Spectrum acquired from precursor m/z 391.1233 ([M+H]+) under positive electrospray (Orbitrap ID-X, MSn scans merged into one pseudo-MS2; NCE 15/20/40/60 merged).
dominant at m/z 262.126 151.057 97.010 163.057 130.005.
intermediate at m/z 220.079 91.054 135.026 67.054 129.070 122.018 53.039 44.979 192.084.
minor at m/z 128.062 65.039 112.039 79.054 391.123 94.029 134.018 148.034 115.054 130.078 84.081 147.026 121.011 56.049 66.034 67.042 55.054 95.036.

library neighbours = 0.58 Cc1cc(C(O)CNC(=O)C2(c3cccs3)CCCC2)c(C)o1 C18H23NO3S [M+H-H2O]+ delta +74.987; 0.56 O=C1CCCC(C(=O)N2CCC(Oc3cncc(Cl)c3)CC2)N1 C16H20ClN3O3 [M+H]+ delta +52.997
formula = C20H23ClN2O2S
fragments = 262.126 C15H20NOS+, 163.057 C10H11S+, 151.057 C9H11S+, 130.005 C5H5ClNO+, 97.010 C5H5S+
smiles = C1CCCC1(C(=O)N1CCC(Oc2ccncc2Cl)CC1)c1cccs1
